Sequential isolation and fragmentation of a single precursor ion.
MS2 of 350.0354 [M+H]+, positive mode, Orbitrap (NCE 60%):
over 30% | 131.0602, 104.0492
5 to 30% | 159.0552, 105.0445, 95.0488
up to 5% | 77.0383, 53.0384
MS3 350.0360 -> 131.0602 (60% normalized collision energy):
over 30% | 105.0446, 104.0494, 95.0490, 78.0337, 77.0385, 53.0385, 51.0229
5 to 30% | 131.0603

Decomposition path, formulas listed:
C15H13ClN3O3S+ -(C7H6ClNO3S)-> C8H7N2+
{"formula": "C15H12ClN3O3S", "smiles": "O=S(=O)(NCc1nccnc1-c1ccco1)c1ccccc1Cl"}
